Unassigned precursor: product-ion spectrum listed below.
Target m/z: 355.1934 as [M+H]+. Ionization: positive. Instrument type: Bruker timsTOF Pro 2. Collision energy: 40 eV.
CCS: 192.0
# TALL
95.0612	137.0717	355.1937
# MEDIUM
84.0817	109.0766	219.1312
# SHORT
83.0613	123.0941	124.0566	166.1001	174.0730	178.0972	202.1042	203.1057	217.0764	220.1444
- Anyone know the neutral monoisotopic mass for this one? 354.1856
- Ion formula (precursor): C20H24FN4O+
- Annotate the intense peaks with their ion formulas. 219.1312 C13H16FN2+; 137.0717 C7H9N2O+; 84.0817 C5H10N+
- Looking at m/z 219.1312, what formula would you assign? C13H16FN2+
- The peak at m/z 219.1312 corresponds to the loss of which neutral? C7H8N2O
- Structurally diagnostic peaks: 84.0817 = tetrahydropyridinium (piperidine type)
- Formula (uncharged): C20H23FN4O
- Total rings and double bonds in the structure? 11
- Substructures: amide, benzene ring, indole, piperidine, imidazole, aryl fluoride
- Tentative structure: Cn1cncc1CCC(=O)N1CCC(c2c[nH]c3cc(F)ccc23)CC1
